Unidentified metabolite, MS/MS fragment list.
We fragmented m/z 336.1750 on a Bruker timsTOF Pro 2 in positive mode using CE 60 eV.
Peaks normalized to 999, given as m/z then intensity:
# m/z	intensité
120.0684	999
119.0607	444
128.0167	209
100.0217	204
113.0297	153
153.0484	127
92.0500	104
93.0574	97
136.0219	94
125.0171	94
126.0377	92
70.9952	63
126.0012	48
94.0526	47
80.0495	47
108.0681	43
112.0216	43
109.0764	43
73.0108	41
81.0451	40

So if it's [M+H]+, the molecule itself is 336.1750 - 1.0073 = 335.1677 Da.
Tolerance 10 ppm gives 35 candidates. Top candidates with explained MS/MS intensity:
C14H26FN3O3S -0.5 ppm, 82%
C17H25N3O2S +2.9 ppm, 100%
C12H26ClN7S +5.5 ppm, 82%
C10H22FN9OS +7.5 ppm, 100%
C12H23F2N7S -7.9 ppm, 92%
Parsimony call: C17H25N3O2S (+2.9 ppm, RDBE 7) beats C10H22FN9OS, which covers the fragments equally but needs more heteroatom kinds.
Fragment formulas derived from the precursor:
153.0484 C7H9N2S+, loss of C10H17NO2
136.0219 C7H6NS+, loss of C10H20N2O2
126.0012 C5H4NOS+, loss of C12H22N2O
125.0171 C5H5N2S+, loss of C12H21NO2
100.0217 C4H6NS+, loss of C13H20N2O2
93.0574 C6H7N+, loss of C11H19N2O2S
92.0500 C6H6N+, loss of C11H20N2O2S
Annotation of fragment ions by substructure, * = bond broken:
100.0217 *Cc1csc(*)n1
Taken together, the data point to CC(=O)N(c1nc(CN(CC2CCOC2)C2CC2)cs1)C1CC1 (C17H25N3O2S).
